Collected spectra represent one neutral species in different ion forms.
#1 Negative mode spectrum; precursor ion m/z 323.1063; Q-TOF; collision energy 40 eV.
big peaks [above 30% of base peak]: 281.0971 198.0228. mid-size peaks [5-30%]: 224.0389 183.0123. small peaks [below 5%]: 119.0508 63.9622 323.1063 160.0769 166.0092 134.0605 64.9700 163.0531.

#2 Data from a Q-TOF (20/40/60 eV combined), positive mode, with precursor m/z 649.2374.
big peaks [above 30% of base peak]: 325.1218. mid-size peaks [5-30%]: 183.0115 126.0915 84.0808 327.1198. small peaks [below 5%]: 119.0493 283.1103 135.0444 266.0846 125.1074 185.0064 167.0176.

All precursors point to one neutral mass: 324.1136 from 323.1063 as [M-H]-, 324.1151 from 649.2374 as [2M+H]+.
1. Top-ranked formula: C15H20N2O4S
2. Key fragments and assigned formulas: from the [2M+H]+ precursor, 325.1218 C15H21N2O4S+, 183.0115 C8H7O3S+, 126.0915 C7H12NO+, 119.0493 C8H7O+, 84.0808 C5H10N+
3. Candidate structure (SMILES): CC(=O)N1CCC(NS(=O)(=O)c2ccc3c(c2)CCO3)CC1
